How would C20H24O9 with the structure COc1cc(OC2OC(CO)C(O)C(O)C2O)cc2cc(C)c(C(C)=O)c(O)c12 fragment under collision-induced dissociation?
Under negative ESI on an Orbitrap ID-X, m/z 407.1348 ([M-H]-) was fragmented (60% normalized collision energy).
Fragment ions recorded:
+++ > 30 %:
215.070	229.049	230.057	244.073	245.081
++ 5–30 %:
201.055	199.039
